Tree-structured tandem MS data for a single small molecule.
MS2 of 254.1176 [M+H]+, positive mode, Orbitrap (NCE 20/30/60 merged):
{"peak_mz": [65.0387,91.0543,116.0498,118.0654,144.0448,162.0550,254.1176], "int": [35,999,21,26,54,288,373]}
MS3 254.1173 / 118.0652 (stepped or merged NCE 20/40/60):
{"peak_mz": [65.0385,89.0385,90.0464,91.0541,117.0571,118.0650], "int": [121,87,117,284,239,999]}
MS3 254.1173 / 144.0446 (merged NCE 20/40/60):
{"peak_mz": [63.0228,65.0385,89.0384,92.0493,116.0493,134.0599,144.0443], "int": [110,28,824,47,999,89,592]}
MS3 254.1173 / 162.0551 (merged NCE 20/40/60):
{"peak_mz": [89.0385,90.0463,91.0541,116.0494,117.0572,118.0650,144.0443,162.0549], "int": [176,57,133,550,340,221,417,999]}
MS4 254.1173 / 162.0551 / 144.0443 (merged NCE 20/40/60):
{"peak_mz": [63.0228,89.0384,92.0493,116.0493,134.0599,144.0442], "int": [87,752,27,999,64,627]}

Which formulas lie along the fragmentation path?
C16H16NO2+, minus C8H8O2 gives C8H8N+
C16H16NO2+, minus C7H10O gives C9H6NO+
C16H16NO2+, minus C7H8 gives C9H8NO2+, minus H2O gives C9H6NO+
FORMULA	C16H15NO2
SMILES	O=C(O)c1cccc2c1CN(Cc1ccccc1)C2
NAME	2-Benzylisoindoline-4-carboxylic acid
